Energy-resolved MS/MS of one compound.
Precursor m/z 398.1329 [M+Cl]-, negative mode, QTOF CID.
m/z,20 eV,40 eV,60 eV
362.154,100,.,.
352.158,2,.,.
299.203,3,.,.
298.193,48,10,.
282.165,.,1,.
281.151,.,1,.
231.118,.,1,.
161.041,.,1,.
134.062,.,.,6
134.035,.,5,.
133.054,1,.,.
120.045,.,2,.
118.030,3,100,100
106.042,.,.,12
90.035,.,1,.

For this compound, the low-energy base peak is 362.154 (C18H24N3O3S-) and the high-energy base peak is 118.030 (C7H4NO-).
- Which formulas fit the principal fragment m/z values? 362.154 C18H24N3O3S-, 118.030 C7H4NO-
- What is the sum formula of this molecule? C18H25N3O3S
- Enter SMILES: O=S(=O)(Cc1noc2ccccc12)NC1CCN(CC2CCCC2)C1
- What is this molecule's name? 1-(1,2-benzoxazol-3-yl)-N-[1-(cyclopentylmethyl)pyrrolidin-3-yl]methanesulfonamide
